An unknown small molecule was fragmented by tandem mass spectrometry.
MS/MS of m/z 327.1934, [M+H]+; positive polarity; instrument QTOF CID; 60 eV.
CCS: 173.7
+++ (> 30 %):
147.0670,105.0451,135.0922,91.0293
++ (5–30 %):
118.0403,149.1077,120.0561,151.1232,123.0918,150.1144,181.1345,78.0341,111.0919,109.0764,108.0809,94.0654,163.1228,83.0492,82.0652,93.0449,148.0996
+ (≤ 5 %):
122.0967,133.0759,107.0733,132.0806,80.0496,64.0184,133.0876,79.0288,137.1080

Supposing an [M+H]+ ion, M works out to 327.1934 - 1.0073 = 326.1861 Da.
Even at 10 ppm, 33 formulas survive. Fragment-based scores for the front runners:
C14H23FN6O2 -1.6 ppm, 100%
C17H22N6O +1.9 ppm, 99%
C15H27N4O2P -3.2 ppm, 99%
C14H26N6OS -8.5 ppm, 99%
Candidate C17H22N6O preferred (+1.9 ppm, RDBE 10); candidates such as C14H23FN6O2 achieve the same coverage only with more heteroatom kinds.
Diagnostic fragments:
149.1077 C9H13N2+, loss of C8H10N4O
147.0670 C7H7N4+, loss of C10H16N2O
135.0922 C8H11N2+, loss of C9H12N4O
120.0561 C6H6N3+, loss of C11H17N3O
118.0403 C6H4N3+, loss of C11H19N3O
105.0451 C6H5N2+, loss of C11H18N4O
91.0293 C5H3N2+, loss of C12H20N4O
Parts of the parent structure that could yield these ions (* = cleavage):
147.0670 *CNc1nc(C)cc(C#N)n1
120.0561 *c1nc(C)cc(C#N)n1
118.0403 *c1nc(C)cc(C#N)n1
91.0293 *c1cc(C)nc(*)n1
Match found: C17H22N6O / Cc1cc(C#N)nc(NCC2CCOC2c2c(C)nn(C)c2C)n1
